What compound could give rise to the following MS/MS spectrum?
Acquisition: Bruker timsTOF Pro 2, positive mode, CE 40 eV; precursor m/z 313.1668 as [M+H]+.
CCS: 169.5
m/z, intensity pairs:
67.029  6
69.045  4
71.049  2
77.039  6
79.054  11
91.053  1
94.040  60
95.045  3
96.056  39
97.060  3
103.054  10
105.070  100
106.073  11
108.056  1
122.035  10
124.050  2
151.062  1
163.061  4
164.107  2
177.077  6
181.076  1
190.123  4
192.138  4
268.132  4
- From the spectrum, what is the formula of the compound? C17H20N4O2
- Inferred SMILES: Nc1nccnc1C(=O)N(CCc1ccccc1)C1CCOC1
